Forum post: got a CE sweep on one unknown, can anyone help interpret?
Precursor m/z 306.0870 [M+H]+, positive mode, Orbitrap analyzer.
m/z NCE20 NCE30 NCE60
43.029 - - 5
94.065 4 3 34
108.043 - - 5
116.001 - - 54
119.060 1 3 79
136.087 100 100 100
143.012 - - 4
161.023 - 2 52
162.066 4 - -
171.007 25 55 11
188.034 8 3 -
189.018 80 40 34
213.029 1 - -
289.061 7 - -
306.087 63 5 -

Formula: C12H12ClN7O
Class: Diazines / Pyrazines
Smiles: NC(=NC(=O)c1nc(Cl)c(N)nc1N)Nc1ccccc1
